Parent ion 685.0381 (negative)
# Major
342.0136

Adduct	[2M-H]-
Formula	C14H15BrFNO3
Instrument	Bruker timsTOF Pro 2
Collision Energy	20 eV
Ccs	236.6
